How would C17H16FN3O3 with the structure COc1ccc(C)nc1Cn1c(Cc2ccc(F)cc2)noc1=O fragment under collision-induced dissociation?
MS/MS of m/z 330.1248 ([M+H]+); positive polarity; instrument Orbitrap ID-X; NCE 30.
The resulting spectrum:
106.0651/25 [C7H8N+] 109.0448/8 [C7H6F+] 124.0757/50 [C7H10NO+] 136.0758/100 [C8H10NO+] 151.0867/10
154.0863/3 330.1250/10 [C17H17FN3O3+]
